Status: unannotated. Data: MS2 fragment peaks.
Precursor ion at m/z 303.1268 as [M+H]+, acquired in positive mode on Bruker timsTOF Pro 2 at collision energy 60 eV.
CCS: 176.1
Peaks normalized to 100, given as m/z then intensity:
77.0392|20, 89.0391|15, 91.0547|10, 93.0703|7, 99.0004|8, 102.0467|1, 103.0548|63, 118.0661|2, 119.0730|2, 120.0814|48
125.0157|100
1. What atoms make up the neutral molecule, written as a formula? C17H19ClN2O
2. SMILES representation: CN(Cc1ccc(Cl)cc1)C(=O)C(N)Cc1ccccc1
